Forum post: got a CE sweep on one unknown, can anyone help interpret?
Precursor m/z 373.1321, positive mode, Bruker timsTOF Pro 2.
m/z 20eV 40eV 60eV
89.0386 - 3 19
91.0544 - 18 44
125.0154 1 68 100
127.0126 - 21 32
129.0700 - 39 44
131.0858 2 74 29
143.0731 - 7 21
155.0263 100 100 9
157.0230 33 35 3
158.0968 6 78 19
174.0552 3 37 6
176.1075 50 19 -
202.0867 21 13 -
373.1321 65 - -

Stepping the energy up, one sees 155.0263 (C8H8ClO+) lose its lead to 125.0154 (C7H6Cl+).
Ionized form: [M+H]+. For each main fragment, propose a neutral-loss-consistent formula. 202.0867 C12H12NO2+; 176.1075 C11H14NO+; 174.0552 C10H8NO2+; 158.0968 C11H12N+; 155.0263 C8H8ClO+; 143.0731 C10H9N+; 131.0858 C10H11+; 129.0700 C10H9+. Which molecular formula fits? C20H21ClN2O3. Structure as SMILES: c12ccccc1C1(CCN(C(=O)NCc3c(Cl)cccc3OC)C1)OC2.
